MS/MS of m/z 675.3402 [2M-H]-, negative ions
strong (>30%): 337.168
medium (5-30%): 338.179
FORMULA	C19H22N4O2
FRAGMENTS	337.168 C19H21N4O2-
INSTRUMENT	Bruker timsTOF Pro 2
COLLISION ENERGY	20 eV
CCS	269.3
